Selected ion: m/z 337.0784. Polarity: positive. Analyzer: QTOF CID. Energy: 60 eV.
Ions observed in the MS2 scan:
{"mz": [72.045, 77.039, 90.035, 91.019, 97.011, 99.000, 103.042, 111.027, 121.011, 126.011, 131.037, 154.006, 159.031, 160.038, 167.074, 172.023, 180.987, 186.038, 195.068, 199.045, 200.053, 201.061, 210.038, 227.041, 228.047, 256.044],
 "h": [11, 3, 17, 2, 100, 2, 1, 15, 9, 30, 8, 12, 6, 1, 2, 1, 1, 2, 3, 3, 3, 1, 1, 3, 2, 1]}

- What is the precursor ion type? [M+H]+
- Write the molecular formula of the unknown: C16H17ClN2O2S
- Can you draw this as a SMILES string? CN(C)C(=O)c1ccc(Cl)c(NC(=O)CCc2ccsc2)c1
